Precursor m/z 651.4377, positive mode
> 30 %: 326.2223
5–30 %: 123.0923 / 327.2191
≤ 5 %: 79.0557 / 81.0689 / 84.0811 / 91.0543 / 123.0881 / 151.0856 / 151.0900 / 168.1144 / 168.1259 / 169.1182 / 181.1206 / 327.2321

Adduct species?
[2M+H]+
What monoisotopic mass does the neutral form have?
325.2154
Empirical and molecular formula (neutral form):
C20H27N3O
Which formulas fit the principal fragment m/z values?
326.2223 C20H28N3O+; 151.0856 C8H11N2O+; 123.0923 C7H11N2+
What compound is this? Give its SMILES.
Cc1nn(C)c(C)c1CC(=O)NCC1(c2ccccc2)CCCC1
Instrument:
Bruker timsTOF Pro 2
Which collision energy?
60 eV
